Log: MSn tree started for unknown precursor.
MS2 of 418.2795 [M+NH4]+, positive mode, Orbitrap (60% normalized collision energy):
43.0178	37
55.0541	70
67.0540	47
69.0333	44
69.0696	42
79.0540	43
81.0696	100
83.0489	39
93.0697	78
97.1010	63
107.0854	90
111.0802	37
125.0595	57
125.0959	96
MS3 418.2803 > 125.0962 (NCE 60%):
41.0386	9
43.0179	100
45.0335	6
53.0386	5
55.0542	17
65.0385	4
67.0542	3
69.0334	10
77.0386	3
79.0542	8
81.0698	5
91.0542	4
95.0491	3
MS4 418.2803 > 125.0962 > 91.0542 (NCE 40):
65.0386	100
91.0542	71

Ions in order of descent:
C21H40NO7+ -(C13H27NO6)-> C8H13O+ -(CH6O)-> C7H7+
formula	C21H36O7
name	Bonactin
smiles	CCC(O)CC1CCC(C(C)C(=O)OC(C)CC2CCC(C(C)C(=O)O)O2)O1
main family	Streptomycetaceae
